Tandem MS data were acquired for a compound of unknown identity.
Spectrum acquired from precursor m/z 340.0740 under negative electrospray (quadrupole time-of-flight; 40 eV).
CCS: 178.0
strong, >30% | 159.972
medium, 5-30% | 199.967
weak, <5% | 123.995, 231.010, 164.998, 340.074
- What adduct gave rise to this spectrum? [M-H]-
- Which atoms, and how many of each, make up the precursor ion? C14H16Cl2N5O-
- Fragment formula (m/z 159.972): C6H4Cl2N-
- Neutral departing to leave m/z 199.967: C6H12N4
- Write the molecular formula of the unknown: C14H17Cl2N5O
- Hydrogen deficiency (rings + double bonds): 8
- What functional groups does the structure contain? amide; tertiary amine; benzene ring; aryl chloride
- Structure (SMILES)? CCn1ncnc1CN(C)CC(=O)Nc1ccc(Cl)c(Cl)c1
